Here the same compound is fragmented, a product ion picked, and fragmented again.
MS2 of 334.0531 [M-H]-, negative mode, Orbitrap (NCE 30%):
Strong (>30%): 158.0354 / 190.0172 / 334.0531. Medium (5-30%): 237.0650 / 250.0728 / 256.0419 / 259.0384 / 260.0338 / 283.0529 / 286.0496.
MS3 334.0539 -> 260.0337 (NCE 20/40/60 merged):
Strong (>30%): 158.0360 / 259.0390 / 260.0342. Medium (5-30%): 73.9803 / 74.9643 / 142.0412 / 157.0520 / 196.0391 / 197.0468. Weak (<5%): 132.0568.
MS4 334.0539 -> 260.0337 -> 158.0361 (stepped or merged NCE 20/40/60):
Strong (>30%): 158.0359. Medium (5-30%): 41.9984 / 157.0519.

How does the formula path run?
C14H13ClN5OS- -(C3H6S)-> C11H7ClN5O-
Question: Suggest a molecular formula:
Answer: C14H14ClN5OS
Question: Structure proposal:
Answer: CSCCNc1cnn(-c2nc3ccccc3[nH]2)c(=O)c1Cl
